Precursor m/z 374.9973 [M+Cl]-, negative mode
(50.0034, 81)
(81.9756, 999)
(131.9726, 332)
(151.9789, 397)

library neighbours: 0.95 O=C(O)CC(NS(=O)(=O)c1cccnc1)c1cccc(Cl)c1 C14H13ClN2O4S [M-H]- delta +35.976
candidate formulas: C11H17Cl2F3O2S (+0.2 ppm), C16H9F4O2P (+0.8 ppm), C10H11F3N4O2S2 (+1.0 ppm), C8H14ClN6O3PS (+1.4 ppm), C17H6F2N2O4 (-4.9 ppm); 72 CHNOPSFCl formulas within 5 ppm
formula: C10H11F3N4O2S2
groups: sulfonamide; pyrazole; thiazole; trifluoromethyl
smiles: c1(C(F)(F)F)csc(CNS(=O)(=O)c2c(C)cnn2C)n1
instrument: Orbitrap ID-X
collision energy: 60% (normalized)
